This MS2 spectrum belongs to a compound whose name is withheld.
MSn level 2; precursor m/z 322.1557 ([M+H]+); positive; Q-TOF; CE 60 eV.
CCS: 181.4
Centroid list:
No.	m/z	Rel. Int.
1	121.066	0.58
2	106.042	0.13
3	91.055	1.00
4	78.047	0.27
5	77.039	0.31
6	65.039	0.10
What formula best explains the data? C19H19N3O2. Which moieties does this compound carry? methoxy; benzene ring. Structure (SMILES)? COc1cccc(CNc2nccn(-c3cccc(C)c3)c2=O)c1.
